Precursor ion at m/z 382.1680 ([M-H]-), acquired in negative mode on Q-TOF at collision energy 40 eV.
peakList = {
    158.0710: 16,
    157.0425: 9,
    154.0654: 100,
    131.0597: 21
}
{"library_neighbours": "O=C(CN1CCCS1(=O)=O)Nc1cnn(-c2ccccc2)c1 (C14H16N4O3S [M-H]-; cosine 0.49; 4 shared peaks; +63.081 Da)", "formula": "C23H21N5O", "fragments": "158.0710 C9H8N3-, 154.0654 C11H8N-, 131.0597 C8H7N2-", "rdbe": "16", "name": "3-(1-phenyl-1H-pyrazol-4-yl)-1-{1-[4-(pyridin-4-yl)phenyl]ethyl}urea", "smiles": "CC(NC(=O)Nc1cnn(-c2ccccc2)c1)c1ccc(-c2ccncc2)cc1"}
